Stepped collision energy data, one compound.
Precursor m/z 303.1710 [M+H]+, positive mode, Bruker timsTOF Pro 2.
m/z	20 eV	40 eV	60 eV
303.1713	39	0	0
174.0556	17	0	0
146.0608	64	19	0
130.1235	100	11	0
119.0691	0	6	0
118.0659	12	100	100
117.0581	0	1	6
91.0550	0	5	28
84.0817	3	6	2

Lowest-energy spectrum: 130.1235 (C7H16NO+) on top. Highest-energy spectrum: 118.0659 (C8H8N+) on top.
{"formula": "C17H22N2O3", "smiles": "CCOCC1CCN(C(=O)CN2C(=O)Cc3ccccc32)C1"}
